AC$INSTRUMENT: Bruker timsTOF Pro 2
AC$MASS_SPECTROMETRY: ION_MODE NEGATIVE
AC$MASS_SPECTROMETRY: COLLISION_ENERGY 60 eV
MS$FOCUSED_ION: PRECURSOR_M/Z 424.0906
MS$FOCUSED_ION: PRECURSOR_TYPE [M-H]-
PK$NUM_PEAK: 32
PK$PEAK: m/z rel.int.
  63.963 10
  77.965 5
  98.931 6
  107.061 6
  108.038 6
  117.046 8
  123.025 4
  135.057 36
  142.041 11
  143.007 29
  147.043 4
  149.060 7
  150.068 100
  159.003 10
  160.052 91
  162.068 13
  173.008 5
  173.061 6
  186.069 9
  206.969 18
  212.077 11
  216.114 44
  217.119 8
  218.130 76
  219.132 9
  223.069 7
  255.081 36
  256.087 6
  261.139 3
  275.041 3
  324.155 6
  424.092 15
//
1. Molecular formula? C19H21ClFN3O3S
2. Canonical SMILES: c1c(C(N)=O)ccc(N2CCCCC2)c1NS(=O)(=O)c1cc(C)c(F)cc1Cl
